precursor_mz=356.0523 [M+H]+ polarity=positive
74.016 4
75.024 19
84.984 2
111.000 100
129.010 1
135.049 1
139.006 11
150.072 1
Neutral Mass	355.0445
Formula	C16H15ClFNO3S
Smiles	c1ccc(S(=O)(=O)N2CCOCC2c2cccc(F)c2)c(Cl)c1
Name	4-(2-chlorobenzenesulfonyl)-3-(3-fluorophenyl)morpholine
Instrument	Bruker timsTOF Pro 2
Collision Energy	60 eV
Ccs	163.0
